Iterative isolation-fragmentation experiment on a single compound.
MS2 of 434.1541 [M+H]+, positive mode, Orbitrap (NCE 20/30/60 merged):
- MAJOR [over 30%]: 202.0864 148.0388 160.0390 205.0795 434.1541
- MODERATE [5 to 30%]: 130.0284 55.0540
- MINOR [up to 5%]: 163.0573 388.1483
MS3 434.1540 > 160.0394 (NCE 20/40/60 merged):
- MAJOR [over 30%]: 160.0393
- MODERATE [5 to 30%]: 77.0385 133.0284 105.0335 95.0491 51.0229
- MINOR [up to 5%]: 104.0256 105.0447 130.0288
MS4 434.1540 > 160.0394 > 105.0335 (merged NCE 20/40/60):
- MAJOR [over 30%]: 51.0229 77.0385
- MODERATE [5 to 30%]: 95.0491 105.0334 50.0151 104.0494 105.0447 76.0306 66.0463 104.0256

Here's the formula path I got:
C24H24N3O3S+ -(C15H18N2OS)-> C9H6NO2+ -(C2HNO)-> C7H5O+
Predicted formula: C24H23N3O3S. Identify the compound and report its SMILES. Cc1ccc(-c2nc(NC(=O)C(C(C)C)N3C(=O)c4ccccc4C3=O)sc2C)cc1.
